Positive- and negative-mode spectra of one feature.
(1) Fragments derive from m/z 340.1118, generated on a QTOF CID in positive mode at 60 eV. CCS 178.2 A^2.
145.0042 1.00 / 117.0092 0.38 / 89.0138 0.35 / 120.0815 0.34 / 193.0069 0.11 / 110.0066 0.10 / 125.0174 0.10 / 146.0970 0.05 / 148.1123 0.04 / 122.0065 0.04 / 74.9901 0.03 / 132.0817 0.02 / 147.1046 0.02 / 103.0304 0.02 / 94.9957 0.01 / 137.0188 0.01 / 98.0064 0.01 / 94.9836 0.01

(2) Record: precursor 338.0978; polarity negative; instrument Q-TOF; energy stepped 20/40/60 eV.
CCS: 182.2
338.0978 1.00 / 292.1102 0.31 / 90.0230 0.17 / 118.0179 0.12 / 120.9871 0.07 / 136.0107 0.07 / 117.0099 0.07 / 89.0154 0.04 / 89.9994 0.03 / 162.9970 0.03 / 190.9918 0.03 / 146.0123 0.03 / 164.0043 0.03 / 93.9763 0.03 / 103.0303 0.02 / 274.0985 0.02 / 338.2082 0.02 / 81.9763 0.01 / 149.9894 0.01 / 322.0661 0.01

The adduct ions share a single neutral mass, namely 339.1045 from 340.1118 as [M+H]+, 339.1051 from 338.0978 as [M-H]-.
Anyone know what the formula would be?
C18H17N3O2S
Label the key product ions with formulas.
from the [M-H]- precursor, 292.1102 C17H14N3O2-, 136.0107 C6H4N2S-, 120.9871 C5HN2S-, 118.0179 C6H2N2O-, 90.0230 C5H2N2-
Best-matching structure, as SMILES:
CSc1[nH]c(=O)c(C(=O)N2CCCc3cc(C)ccc32)cc1C#N
